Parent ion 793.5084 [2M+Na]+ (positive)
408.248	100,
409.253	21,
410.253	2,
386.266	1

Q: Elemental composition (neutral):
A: C20H31N7O
Q: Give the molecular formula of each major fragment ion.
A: 408.248 C20H31N7NaO+
Q: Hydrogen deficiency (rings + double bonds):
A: 9
Q: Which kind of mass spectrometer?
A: Bruker timsTOF Pro 2
Q: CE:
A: 40 eV
Q: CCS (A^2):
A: 276.6
